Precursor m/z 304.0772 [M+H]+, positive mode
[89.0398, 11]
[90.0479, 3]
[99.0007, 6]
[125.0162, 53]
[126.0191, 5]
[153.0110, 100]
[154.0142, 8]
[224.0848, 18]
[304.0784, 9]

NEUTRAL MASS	303.0696
CANDIDATE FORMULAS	C13H18ClNO3S (+1.1 ppm), C13H16Cl2FN3 (-2.0 ppm), C14H10F5NO (+5.5 ppm), C19H13NOS (-6.1 ppm), C11H15ClFN5S (-7.1 ppm); 52 CHNOPSFCl formulas within 10 ppm
FORMULA	C13H18ClNO3S
FRAGMENTS	224.0848 C12H15ClNO+; 153.0110 C8H6ClO+; 125.0162 C7H6Cl+; 89.0398 C7H5+
SMILES	Cc1ccc(C(=O)NCC(C)(C)S(C)(=O)=O)cc1Cl
NAME	3-chloro-N-(2-methanesulfonyl-2-methylpropyl)-4-methylbenzamide
INSTRUMENT	Bruker timsTOF Pro 2
COLLISION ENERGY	20/40/60 eV combined
CCS	167.6
